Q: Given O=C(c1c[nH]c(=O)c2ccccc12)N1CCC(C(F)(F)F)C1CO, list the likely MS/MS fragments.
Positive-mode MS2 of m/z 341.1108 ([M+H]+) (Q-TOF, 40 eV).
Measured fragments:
89.039   4 C4H6FO+; 144.045   14 C9H6NO+; 152.069   9 C6H9F3N+; 170.079   8 C6H11F3NO+; 172.040   100 C10H6NO2+; 323.100   2 C16H14F3N2O2+.
CCS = 172.9
